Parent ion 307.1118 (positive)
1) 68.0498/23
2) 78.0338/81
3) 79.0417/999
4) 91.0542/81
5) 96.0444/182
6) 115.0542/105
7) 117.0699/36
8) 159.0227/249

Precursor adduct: [M+H]+
Formulas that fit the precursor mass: C11H21ClF2O5 (-0.1 ppm), C15H18N2O3S (+2.3 ppm), C8H15FN8O2S (+7.4 ppm); 51 CHNOPSFCl formulas within 10 ppm
Molecular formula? C15H18N2O3S
Total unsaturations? 8
Groups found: methoxy, sulfonamide, benzene ring, pyridine
What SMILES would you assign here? COCC(C)(NS(=O)(=O)c1cccnc1)c1ccccc1
What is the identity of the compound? N-(1-methoxy-2-phenylpropan-2-yl)pyridine-3-sulfonamide
MS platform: Bruker timsTOF Pro 2
Energy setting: 60 eV
Collision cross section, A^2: 167.6
